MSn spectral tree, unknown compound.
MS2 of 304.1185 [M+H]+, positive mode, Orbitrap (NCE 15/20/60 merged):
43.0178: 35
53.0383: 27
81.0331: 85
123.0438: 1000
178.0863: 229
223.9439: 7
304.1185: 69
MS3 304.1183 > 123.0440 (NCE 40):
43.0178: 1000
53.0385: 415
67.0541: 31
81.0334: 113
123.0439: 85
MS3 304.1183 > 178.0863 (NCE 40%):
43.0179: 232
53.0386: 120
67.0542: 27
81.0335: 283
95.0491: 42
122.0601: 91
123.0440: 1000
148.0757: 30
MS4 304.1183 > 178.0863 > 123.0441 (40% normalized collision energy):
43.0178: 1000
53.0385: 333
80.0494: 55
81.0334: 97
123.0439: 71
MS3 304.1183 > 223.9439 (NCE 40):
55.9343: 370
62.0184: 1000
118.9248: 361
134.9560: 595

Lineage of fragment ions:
C16H18NO5+ -(C9H11NO3)-> C7H7O2+
C16H18NO5+ -(C6H6O3)-> C10H12NO2+ -(C3H5N)-> C7H7O2+
Proposed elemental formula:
C16H17NO5
Report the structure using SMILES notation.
Cc1cc(C(=O)N2CC(Oc3cc(C)oc(=O)c3)C2)c(C)o1
